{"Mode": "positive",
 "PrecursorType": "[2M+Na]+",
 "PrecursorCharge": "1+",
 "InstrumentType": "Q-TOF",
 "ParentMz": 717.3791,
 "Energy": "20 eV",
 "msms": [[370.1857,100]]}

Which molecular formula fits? C17H25N5O3.
